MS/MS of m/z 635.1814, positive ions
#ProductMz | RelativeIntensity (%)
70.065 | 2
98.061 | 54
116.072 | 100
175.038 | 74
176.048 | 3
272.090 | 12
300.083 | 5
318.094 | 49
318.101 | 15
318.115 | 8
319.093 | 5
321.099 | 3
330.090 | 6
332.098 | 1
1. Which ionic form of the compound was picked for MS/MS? [2M+H]+
2. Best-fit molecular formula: C14H14F3NO4
3. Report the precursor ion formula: C28H29F6N2O8+
4. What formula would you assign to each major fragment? 318.094 C14H15F3NO4+; 272.090 C13H13F3NO2+; 116.072 C5H10NO2+; 98.061 C5H8NO+
5. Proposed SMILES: c1(CC(=O)N2CCC(C(=O)O)C2)ccc(OC(F)(F)F)cc1
6. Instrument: Bruker timsTOF Pro 2
7. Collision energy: 60 eV
8. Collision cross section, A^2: 233.1
